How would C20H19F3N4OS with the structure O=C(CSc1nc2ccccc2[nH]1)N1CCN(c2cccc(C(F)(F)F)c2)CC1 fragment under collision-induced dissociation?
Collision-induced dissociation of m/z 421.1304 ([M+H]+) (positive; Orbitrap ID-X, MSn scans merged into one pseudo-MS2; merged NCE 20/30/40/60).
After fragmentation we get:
strong (>30%): 65.038 92.049 [C6H6N+] 119.060 [C7H7N2+] 163.032 [C8H7N2S+] 188.068 [C9H9F3N+] 191.027 [C9H7N2OS+] 231.110 [C11H14F3N2+]
medium (5-30%): 44.049 [C2H6N+] 44.979 [CHS+] 118.065 [C8H8N+] 122.006 145.026 [C7H4F3+] 149.017 [C7H5N2S+] 421.130 [C20H20F3N4OS+]
weak (<5%): 148.056 [C9H7FN+] 168.062 [C9H8F2N+]
